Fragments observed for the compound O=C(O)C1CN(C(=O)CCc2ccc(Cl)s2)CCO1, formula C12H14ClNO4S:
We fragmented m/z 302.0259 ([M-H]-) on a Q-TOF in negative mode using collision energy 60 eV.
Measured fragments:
<pre>
MZ = 130.0510 | ab = 511 | label = C5H8NO3-
MZ = 120.0032 | ab = 27 | label = C7H4S-
MZ = 109.0109 | ab = 999 | label = C6H5S-
MZ = 93.9872 | ab = 111 | label = C5H2S-
</pre>
